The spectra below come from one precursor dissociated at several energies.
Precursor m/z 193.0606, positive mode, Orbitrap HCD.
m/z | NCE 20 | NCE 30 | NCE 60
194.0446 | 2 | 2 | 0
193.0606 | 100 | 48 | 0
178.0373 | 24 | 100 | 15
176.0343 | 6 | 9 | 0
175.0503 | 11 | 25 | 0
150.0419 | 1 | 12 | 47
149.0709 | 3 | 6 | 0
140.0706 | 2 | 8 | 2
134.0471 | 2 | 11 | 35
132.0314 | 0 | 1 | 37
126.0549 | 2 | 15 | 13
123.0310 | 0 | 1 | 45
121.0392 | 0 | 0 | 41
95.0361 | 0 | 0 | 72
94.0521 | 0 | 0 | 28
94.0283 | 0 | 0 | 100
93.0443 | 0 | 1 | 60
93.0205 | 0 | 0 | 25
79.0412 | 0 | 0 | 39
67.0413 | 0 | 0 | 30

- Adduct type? [M+H]+
- Anyone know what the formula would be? C9H8N2O3
- Which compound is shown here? 7-Methoxypyrazolo[1,5-a]pyridine-3-carboxylic acid
- Elucidated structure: COc1cccc2c(C(=O)O)cnn12
